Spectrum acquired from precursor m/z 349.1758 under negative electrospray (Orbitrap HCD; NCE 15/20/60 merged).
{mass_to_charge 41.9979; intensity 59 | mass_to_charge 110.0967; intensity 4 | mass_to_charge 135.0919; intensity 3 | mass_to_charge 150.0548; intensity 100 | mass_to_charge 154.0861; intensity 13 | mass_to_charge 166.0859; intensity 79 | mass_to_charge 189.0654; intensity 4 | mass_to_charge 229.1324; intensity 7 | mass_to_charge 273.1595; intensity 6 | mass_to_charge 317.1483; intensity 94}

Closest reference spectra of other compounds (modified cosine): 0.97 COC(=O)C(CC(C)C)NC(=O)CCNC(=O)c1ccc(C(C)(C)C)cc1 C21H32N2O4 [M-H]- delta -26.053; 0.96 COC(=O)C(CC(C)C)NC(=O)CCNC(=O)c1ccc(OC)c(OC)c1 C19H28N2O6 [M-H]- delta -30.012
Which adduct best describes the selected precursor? [M-H]-
Which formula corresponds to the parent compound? C18H26N2O5
PRECURSOR_FORMULA: C18H25N2O5-
Main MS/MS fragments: 317.1483 C17H21N2O4-; 166.0859 C9H12NO2-; 150.0548 C8H8NO2-
Any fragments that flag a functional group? 41.9979 = cyanate
Structure, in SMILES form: COC(=O)C(CC(C)C)NC(=O)CCNC(=O)c1ccc(OC)cc1
